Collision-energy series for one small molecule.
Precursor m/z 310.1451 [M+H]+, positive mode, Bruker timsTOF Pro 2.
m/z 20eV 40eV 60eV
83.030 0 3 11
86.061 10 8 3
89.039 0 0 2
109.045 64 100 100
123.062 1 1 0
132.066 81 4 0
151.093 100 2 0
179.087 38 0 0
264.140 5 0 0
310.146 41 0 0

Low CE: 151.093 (C10H12F+) most intense. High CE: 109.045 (C7H6F+) most intense.
Assign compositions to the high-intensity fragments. 179.087 C11H12FO+, 151.093 C10H12F+, 132.066 C5H10NO3+, 109.045 C7H6F+, 86.061 C4H8NO+. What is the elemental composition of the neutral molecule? C16H20FNO4. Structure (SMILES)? CC(CCc1cccc(F)c1)C(=O)N1CCOC(C(=O)O)C1. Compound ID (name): 4-[4-(3-fluorophenyl)-2-methylbutanoyl]morpholine-2-carboxylic acid.
